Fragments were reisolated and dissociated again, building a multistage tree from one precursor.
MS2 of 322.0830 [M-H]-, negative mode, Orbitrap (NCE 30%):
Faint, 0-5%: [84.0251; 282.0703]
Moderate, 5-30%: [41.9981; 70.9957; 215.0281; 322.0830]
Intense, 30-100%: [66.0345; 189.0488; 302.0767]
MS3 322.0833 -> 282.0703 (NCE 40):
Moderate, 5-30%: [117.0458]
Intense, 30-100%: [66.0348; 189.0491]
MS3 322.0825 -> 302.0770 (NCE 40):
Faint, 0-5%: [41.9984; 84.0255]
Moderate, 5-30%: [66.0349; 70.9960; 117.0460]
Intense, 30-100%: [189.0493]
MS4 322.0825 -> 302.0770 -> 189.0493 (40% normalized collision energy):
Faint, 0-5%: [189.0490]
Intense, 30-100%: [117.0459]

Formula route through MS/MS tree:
C15H14F2N3OS- -(F2H2)-> C15H12N3OS-
C15H14F2N3OS- -(FH)-> C15H13FN3OS- -(C5H4FNO)-> C10H9N2S-
1. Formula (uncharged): C15H15F2N3OS
2. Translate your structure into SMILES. Cc1csc(-c2ccc(NC(=O)N3CCC(F)(F)C3)cc2)n1
3. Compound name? 3,3-difluoro-N-[4-(4-methyl-1,3-thiazol-2-yl)phenyl]pyrrolidine-1-carboxamide
